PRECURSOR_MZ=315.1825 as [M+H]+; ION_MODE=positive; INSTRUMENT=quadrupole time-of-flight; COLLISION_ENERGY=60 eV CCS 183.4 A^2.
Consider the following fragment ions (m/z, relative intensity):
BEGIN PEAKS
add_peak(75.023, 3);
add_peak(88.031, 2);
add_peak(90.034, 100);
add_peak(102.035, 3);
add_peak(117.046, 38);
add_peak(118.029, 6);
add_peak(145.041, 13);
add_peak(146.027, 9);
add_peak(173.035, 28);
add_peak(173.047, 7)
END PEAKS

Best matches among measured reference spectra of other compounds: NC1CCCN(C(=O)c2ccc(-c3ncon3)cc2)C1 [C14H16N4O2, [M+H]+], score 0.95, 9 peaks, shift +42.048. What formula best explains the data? C17H22N4O2. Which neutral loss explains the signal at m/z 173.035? C8H18N2. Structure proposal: c1cc(C(=O)N2CCN(CC(C)C)CC2)ccc1-c1ncon1.
